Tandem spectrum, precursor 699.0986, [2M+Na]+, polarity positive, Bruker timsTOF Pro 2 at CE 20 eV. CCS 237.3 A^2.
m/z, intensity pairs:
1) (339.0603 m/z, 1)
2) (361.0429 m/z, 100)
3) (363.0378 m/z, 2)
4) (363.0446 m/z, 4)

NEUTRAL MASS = 338.0548
FORMULA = C12H13F3N2O4S
PRECURSOR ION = C24H26F6N4NaO8S2+
RDBE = 6
